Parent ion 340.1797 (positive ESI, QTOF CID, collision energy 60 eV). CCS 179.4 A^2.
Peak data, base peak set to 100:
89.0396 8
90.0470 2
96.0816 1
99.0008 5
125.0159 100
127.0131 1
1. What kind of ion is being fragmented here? [M+H]+
2. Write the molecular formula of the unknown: C17H26ClN3O2
3. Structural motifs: alcohol; tertiary amine; urea; benzene ring; piperidine; aryl chloride
4. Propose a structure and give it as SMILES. N(CC1CCN(Cc2ccccc2Cl)CC1)C(=O)NC(C)CO
